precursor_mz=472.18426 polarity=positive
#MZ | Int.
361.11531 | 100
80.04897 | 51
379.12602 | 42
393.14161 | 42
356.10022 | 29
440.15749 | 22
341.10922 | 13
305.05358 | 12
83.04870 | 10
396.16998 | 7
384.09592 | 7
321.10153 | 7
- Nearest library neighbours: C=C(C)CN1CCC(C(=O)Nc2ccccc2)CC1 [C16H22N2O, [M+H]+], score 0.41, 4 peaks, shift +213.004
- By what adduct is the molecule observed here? [M+H]+
- Neutral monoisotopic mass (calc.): 471.1770
- Proposed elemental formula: C25H24F3N3O3
- Give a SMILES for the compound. COC(=O)C1=C(N)N(c2cccc(C(F)(F)F)c2)C2=C(C(=O)CC(C)(C)C2)C1c1cccnc1
- Instrument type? Orbitrap ID-X
- Collision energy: 60% (normalized)
